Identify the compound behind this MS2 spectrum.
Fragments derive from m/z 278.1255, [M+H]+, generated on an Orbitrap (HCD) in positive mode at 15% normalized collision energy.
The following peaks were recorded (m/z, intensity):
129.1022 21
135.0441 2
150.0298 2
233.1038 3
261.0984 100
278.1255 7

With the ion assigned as [M+H]+, the free molecule has mass 278.1255 - 1.0073 = 277.1182.
Formula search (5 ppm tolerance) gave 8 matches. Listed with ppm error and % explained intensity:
C7H18F3N5OS -0.7 ppm, 97%
C12H15N5O3 +2.6 ppm, 100%
C9H19ClF3N3O +4.9 ppm, 82%
C12H15N5O3 (+2.6 ppm, RDBE 8) gives the best fit to the product ions.
Annotated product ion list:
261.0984 C12H13N4O3+, loss of ammonia (H3N)
129.1022 C6H13N2O+, loss of C6H3N3O2
Each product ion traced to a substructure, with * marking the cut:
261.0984 *C(=O)c1nccnc1C(=O)N1CC(=O)N(C)C(C)C1
129.1022 *N1CC(=O)N(C)C(C)C1
Everything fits CC1CN(C(=O)c2nccnc2C(N)=O)CC(=O)N1C, a C12H15N5O3 molecule.
